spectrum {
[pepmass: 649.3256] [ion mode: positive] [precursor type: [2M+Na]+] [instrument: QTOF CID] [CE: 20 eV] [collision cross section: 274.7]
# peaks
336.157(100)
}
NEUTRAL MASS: 313.1678
FORMULA: C19H23NO3
RDBE: 9
